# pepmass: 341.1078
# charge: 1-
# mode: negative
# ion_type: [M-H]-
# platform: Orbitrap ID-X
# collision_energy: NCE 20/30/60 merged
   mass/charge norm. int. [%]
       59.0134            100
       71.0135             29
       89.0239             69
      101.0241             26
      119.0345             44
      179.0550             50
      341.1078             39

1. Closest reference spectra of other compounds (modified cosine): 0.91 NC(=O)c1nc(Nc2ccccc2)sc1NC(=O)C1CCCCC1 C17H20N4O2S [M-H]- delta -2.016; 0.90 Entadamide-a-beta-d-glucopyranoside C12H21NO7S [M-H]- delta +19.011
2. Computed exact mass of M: 342.1162
3. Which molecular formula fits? C12H22O11
4. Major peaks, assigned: 179.0550 C6H11O6-; 119.0345 C4H7O4-; 101.0241 C4H5O3-; 89.0239 C3H5O3-; 71.0135 C3H3O2-; 59.0134 C2H3O2-
5. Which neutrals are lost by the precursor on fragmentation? C6H10O5 (an anhydrohexose) to 179.0550
6. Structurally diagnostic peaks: 59.0134 = acetate or sugar cross-ring ion
7. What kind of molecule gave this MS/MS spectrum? Carbohydrates and carbohydrate conjugates
8. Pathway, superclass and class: Carbohydrates / Saccharides / Disaccharides
9. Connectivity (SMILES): OCC1OC(OC2OC(CO)C(O)C(O)C2O)C(O)C(O)C1O
10. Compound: trehalose
11. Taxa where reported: Caenorhabditis elegans, Streptomyces coelicolor and others
